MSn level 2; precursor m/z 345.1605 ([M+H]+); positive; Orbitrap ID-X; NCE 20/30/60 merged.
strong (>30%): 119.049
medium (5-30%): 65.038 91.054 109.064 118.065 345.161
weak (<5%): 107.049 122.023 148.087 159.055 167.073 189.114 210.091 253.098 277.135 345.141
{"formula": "C22H20N2O2", "name": "5-(2-furyl)-1-(2-methylbenzoyl)-3-(4-methylphenyl)-4,5-dihydro-1H-pyrazole", "smiles": "Cc1ccc(C2=NN(C(=O)c3ccccc3C)C(c3ccco3)C2)cc1"}
